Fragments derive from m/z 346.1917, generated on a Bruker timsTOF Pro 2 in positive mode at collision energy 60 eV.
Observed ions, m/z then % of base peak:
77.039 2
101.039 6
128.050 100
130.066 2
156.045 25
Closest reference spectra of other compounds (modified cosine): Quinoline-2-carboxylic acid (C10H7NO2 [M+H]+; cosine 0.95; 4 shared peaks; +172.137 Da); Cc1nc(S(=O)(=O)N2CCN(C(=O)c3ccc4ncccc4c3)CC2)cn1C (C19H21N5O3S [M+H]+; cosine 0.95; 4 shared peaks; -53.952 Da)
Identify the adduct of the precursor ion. [M+H]+
State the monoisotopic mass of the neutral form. 345.1841
Formula: C22H23N3O
What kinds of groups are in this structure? amide; tertiary amine; benzene ring; pyridine
Connectivity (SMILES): CC(CNC(=O)c1cccc2ncccc12)N1CCc2ccccc2C1
